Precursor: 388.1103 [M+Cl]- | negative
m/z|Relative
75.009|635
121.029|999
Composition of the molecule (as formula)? C16H23N3O4S
Connectivity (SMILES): CC(CN1CCCC1=O)NC(=O)NCc1ccc(S(C)(=O)=O)cc1
MS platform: Orbitrap ID-X
Collision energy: NCE 20
